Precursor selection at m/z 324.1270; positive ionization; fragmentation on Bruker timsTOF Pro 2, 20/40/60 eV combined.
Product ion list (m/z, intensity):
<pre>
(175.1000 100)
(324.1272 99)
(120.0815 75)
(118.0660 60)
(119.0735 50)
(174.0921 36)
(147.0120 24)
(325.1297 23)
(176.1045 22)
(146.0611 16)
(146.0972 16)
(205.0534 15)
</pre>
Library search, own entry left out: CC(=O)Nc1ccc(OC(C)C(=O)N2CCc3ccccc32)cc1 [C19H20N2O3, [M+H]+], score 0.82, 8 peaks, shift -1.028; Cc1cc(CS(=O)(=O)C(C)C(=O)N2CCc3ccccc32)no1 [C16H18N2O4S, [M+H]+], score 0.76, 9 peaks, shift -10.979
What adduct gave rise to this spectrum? [M+H]+
Exact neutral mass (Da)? 323.1191
Possible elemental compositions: C16H21NO4S (+1.8 ppm), C12H20F2N3O3P (-4.1 ppm), C10H22N5O3PS (+5.0 ppm); 44 CHNOPSFCl formulas within 10 ppm
Identify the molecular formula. C16H21NO4S
What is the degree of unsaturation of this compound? 7
Elucidated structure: CC(C(=O)N1CCc2ccccc21)S(=O)(=O)CC1CCCO1
